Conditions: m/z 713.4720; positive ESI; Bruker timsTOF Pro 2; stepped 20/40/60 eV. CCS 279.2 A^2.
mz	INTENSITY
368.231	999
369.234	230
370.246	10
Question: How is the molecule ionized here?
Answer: [2M+Na]+
Question: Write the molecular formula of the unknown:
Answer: C20H31N3O2
Question: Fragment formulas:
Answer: 368.231 C20H31N3NaO2+
Question: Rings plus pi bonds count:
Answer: 7
